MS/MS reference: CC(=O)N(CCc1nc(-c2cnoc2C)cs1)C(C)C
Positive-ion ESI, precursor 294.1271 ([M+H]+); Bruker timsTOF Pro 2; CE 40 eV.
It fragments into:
S over 30%: 193.043 [C9H9N2OS+]. M 5 to 30%: 70.996, 112.022 [C5H6NS+], 113.006, 124.022, 138.037, 140.017, 150.025 [C7H6N2S+], 151.033 [C7H7N2S+], 175.033 [C9H7N2S+], 181.043 [C8H9N2OS+]. W up to 5%: 85.011.
